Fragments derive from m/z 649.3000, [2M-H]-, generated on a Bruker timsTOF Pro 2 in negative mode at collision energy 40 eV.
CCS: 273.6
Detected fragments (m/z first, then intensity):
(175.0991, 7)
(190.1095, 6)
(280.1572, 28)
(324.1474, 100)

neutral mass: 325.1539
formula: C17H19N5O2
smiles: c1cc(C(=O)O)ccc1CNc1ccc2nnc(C(C)(C)C)n2n1
